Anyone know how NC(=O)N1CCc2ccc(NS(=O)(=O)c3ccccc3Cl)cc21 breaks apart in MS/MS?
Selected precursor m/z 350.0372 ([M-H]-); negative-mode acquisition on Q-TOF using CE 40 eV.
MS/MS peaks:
Dominant, over 30%:
205.077	207.092	243.070	271.055 [C14H11N2O2S-]	307.032 [C14H12ClN2O2S-]
Intermediate, 5 to 30%:
111.000 [C6H4Cl-]	132.069 [C8H8N2-]	133.077 [C8H9N2-]	174.961 [C6H4ClO2S-]	269.040 [C14H9N2O2S-]
Minor, up to 5%:
204.070
Ion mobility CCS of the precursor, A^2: 176.2
